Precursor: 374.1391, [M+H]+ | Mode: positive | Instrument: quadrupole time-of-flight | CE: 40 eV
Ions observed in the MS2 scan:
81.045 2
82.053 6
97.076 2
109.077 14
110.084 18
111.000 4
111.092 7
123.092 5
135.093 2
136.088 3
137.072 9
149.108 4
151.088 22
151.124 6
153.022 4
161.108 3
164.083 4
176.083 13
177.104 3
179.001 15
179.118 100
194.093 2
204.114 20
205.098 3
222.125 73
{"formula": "C18H20ClN5O2", "smiles": "CCn1ccnc1C1OCCCC1Nc1nc(-c2cccc(Cl)c2)no1"}
